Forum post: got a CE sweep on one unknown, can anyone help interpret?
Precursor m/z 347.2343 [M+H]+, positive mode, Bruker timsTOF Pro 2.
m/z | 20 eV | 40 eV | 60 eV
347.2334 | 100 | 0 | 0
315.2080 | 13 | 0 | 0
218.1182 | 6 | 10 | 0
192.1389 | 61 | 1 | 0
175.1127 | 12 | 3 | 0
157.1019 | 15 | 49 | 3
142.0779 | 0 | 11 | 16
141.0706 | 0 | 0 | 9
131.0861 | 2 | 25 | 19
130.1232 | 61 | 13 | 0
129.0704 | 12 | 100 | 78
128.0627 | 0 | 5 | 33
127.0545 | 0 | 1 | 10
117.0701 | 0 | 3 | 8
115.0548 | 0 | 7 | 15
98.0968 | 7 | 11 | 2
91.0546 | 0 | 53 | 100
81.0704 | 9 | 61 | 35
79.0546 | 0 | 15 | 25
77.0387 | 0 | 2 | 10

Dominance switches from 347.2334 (C20H31N2O3+) to 91.0546 (C7H7+) across the collision energy range.
FRAGMENTS	315.2080 C19H27N2O2+, 218.1182 C13H16NO2+, 192.1389 C12H18NO+, 175.1127 C12H15O+, 157.1019 C12H13+, 142.0779 C11H10+, 131.0861 C10H11+, 130.1232 C7H16NO+
FORMULA	C20H30N2O3
SMILES	c1ccc(C2(CNC(=O)NCC3(COC)CCC3)CCOCC2)cc1
